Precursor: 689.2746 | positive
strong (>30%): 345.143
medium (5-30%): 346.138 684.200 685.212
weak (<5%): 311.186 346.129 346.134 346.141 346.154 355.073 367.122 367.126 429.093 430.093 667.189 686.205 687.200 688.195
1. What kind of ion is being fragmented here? [2M+H]+
2. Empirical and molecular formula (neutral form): C16H19F3N2O3
3. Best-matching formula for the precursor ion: C32H39F6N4O6+
4. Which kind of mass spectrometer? Bruker timsTOF Pro 2
5. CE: 20 eV
6. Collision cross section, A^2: 239.3
